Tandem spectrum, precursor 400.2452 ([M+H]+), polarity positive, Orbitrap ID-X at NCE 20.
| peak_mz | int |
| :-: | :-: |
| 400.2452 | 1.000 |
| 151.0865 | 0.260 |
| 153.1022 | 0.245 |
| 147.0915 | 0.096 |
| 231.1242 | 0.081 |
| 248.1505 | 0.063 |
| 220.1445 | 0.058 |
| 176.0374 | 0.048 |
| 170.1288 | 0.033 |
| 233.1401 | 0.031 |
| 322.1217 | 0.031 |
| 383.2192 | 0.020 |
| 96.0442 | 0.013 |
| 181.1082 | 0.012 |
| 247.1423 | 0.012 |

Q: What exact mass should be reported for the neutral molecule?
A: 399.2383
Q: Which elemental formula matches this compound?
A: C20H29N7O2
Q: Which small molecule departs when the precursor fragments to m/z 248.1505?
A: C8H12N2O
Q: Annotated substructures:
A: amide; secondary amine; pyrrolidine; pyrazole; pyrimidine
Q: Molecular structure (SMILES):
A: c1(N2CCC(NCc3nn(C)c4c3COCC4)C2)nc(C(=O)NC)nc(C)c1C
